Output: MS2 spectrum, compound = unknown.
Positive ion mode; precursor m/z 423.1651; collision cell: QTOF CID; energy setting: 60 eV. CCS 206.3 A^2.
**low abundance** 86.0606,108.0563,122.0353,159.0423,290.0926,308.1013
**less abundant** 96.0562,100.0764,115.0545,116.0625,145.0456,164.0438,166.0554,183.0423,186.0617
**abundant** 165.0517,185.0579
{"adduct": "[M+H]+", "neutral_mass": "422.1566", "precursor_ion": "C20H22F3N4O3+", "formula": "C20H21F3N4O3", "rdbe": "11", "groups": "amide; benzene ring; morpholine; pyrazole; trifluoromethyl", "smiles": "O=C(Cn1ccc(NC(=O)C2(c3cccc(C(F)(F)F)c3)CC2)n1)N1CCOCC1"}
